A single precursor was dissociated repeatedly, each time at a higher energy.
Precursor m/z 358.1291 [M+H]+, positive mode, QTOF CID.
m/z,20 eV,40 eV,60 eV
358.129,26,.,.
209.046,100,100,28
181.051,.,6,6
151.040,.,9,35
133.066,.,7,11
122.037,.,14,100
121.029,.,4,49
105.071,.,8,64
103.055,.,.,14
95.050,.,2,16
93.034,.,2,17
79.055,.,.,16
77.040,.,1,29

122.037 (C7H6O2+) becomes the base peak at high energy, while 209.046 (C10H9O5+) holds that role at low energy.
1. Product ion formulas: 209.046 C10H9O5+, 151.040 C8H7O3+, 133.066 C9H9O+, 122.037 C7H6O2+, 121.029 C7H5O2+, 105.071 C8H9+, 103.055 C8H7+, 95.050 C6H7O+
2. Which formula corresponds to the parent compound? C19H19NO6
3. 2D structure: COc1ccc(C(=O)NC2COc3ccccc3C2)cc1OCC(=O)O
